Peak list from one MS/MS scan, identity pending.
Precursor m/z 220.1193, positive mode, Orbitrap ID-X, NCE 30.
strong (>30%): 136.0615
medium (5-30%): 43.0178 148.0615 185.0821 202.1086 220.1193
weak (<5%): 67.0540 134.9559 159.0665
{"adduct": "[M+H]+", "neutral_losses": "H2O (water) to 202.1086", "formula": "C10H13N5O", "class": "Organoheterocyclic compounds / Imidazopyrimidines", "smiles": "[nH]1cnc2ncnc(NCC=C(C)CO)c12", "name": "trans-Zeatin"}
